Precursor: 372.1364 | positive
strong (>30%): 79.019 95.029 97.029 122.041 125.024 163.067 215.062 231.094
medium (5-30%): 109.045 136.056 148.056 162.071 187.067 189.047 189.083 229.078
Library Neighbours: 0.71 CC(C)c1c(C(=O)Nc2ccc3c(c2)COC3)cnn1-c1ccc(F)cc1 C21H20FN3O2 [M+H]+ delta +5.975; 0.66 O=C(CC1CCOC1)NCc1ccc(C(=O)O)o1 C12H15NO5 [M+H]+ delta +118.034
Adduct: [M+H]+
Formula: C19H18FN3O4
Precursor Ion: C19H19FN3O4+
Fragments: 231.094 C13H12FN2O+; 215.062 C12H8FN2O+; 189.083 C11H10FN2+; 187.067 C11H8FN2+; 163.067 C9H8FN2+; 125.024 C6H5O3+; 97.029 C5H5O2+; 95.029 C6H4F+
Diagnostic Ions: 109.045 = fluorobenzyl
Groups: carboxylic acid; amide; benzene ring; furan; pyrazole; aryl fluoride
Smiles: CC(C)c1c(C(=O)NCc2ccc(C(=O)O)o2)cnn1-c1ccc(F)cc1
Name: 5-({[1-(4-fluorophenyl)-5-(propan-2-yl)-1H-pyrazol-4-yl]formamido}methyl)furan-2-carboxylic acid
Instrument: Bruker timsTOF Pro 2
Collision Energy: 60 eV
Ccs: 188.0
